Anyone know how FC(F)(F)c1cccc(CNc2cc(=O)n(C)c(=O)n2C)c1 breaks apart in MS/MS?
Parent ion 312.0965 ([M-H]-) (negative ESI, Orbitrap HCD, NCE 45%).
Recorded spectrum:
High, > 30 %: 198.0525,52.0187. Mid, 5–30 %: 312.0956,228.0630,171.0418,145.0262. Low, ≤ 5 %: 292.0880,272.0830,255.0742,242.0426,240.0496,213.0269,125.0712,41.9980.
